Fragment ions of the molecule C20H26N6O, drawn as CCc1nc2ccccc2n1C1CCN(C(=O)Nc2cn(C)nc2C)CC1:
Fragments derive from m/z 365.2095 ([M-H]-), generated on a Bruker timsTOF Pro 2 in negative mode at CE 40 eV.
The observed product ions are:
tall (30-100%):
145.0772
medium (5-30%):
95.0255,130.0536,136.0512
